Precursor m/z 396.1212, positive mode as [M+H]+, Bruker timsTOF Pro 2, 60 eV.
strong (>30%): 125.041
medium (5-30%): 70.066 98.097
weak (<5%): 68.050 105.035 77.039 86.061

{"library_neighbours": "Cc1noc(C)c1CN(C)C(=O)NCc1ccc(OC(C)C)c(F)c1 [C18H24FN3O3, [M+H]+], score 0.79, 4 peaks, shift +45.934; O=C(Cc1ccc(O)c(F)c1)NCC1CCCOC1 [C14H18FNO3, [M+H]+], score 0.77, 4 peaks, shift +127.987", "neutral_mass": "395.1127", "formula": "C15H20F3N3O4S", "fragments": "70.066 C4H8N+, 68.050 C4H6N+", "groups": "sulfonamide, urea, benzene ring, pyrrolidine, aryl fluoride", "smiles": "CCNS(=O)(=O)C1CCN(C(=O)NCc2ccc(OC(F)F)c(F)c2)C1"}
